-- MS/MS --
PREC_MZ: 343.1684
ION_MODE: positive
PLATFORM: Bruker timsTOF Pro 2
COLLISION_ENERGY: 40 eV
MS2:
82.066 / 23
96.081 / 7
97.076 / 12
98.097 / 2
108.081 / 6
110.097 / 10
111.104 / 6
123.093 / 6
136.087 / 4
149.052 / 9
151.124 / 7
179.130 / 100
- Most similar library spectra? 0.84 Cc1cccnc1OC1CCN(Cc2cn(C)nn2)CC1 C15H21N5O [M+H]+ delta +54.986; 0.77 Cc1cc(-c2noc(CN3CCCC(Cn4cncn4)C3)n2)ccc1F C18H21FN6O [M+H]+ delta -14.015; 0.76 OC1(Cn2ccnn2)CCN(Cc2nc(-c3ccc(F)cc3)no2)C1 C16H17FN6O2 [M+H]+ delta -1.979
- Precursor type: [M+H]+
- Exact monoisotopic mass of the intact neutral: 342.1604
- Predicted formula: C17H19FN6O
- Peak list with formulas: 149.052 C8H6FN2+; 110.097 C7H12N+; 108.081 C7H10N+; 96.081 C6H10N+; 82.066 C5H8N+
- Unsaturation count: 11
- What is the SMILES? Fc1ccccc1-c1noc(CN2CCCC(Cn3ccnn3)C2)n1
